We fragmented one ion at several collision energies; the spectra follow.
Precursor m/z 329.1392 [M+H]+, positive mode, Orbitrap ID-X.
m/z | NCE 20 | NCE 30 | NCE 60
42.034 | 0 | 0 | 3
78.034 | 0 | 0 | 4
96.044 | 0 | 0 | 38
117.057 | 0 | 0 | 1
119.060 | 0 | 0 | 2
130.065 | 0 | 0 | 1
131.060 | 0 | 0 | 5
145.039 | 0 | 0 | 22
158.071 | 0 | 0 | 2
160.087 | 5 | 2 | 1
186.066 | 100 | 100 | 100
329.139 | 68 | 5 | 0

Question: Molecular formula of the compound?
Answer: C20H16N4O
Question: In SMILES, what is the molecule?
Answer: c1ccc(-n2ncc(C(=O)Nc3ccc4ccccc4c3)c2C)nc1
Question: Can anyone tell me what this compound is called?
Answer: 5-methyl-N-(2-naphthyl)-1-(2-pyridinyl)-1H-pyrazole-4-carboxamide
